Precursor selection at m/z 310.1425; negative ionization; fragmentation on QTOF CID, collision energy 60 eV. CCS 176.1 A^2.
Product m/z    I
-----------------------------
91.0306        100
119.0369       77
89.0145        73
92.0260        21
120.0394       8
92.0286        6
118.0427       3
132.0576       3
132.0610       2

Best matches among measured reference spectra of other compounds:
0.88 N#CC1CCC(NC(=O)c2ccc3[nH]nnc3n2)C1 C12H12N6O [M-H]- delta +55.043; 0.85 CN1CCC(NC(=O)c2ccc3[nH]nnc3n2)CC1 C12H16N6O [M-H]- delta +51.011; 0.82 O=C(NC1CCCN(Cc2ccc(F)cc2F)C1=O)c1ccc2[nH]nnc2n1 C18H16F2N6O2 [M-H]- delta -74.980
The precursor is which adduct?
[M-H]-
Proposed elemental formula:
C15H17N7O
Molecular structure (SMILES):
CN1C(=O)CC(Nc2ccc(C#N)nn2)C1c1cnn(C)c1C
